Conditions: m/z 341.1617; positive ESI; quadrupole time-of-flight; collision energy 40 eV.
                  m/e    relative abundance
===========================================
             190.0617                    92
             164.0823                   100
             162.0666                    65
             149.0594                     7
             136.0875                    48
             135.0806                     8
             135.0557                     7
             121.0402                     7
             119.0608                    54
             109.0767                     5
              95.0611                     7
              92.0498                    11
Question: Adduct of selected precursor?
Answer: [M+H]+
Question: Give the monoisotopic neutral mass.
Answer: 340.1535
Question: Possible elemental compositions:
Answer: C13H23F3N4OS (-0.1 ppm), C10H22ClFN8O2 (+1.8 ppm), C18H20N4O3 (+2.6 ppm), C14H26ClFN2O4 (-6.1 ppm), C15H21F5N2O (-8.8 ppm); 48 CHNOPSFCl formulas within 10 ppm
Question: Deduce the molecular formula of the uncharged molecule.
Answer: C18H20N4O3
Question: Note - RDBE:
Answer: 11
Question: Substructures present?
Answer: urea, benzene ring, furan, pyrazole
Question: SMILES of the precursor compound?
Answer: CCOc1cccc(CNC(=O)Nc2cc(-c3ccco3)nn2C)c1
Question: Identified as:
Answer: 1-[(3-ethoxyphenyl)methyl]-3-[3-(furan-2-yl)-1-methyl-1H-pyrazol-5-yl]urea
